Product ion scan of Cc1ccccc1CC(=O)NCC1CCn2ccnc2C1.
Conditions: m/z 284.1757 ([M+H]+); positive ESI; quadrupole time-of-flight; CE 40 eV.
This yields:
- Strong [30-100%]: 105.0706, 135.0925, 152.1191
- Medium [5-30%]: 81.0450, 107.0611, 120.0690, 121.0767, 161.0956, 266.1651, 284.1760
- Weak [0-5%]: 119.0608, 133.0770
CCS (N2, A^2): 162.4
